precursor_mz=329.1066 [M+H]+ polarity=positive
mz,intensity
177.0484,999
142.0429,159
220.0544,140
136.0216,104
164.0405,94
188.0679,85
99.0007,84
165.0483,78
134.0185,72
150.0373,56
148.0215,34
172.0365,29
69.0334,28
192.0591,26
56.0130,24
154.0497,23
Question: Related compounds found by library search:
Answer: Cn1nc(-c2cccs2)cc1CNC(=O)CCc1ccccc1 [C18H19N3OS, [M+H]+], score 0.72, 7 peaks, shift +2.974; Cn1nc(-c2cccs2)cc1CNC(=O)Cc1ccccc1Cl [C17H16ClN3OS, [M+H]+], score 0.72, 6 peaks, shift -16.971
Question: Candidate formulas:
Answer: C16H16N4O2S (-0.2 ppm), C12H21FO7S (+0.4 ppm), C16H22ClO3P (-0.6 ppm), C13H20ClF3N2S (+1.7 ppm), C13H22F2O3S2 (+4.5 ppm); 34 CHNOPSFCl formulas within 5 ppm
Question: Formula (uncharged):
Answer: C16H16N4O2S
Question: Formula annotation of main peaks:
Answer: 220.0544 C10H10N3OS+, 177.0484 C9H9N2S+, 164.0405 C8H8N2S+
Question: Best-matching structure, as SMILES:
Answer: o1nc(C(=O)NCc2cc(-c3cccs3)nn2C)cc1C1CC1
Question: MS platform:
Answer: Orbitrap ID-X
Question: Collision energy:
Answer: NCE 60
